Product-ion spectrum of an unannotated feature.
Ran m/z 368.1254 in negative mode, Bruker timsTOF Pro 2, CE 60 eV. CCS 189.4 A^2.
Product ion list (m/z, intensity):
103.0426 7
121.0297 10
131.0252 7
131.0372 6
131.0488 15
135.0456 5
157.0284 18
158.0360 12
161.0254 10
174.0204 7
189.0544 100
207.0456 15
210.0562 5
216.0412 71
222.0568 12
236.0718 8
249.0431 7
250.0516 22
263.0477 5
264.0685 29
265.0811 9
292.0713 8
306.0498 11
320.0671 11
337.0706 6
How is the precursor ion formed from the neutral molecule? [M-H]-. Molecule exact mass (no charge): 369.1325. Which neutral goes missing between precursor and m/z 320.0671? C2H8O. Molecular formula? C19H19N3O5. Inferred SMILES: COC(=O)c1n[nH]c2ccc(NC(=O)c3cc(OC)c(C)c(OC)c3)cc12.
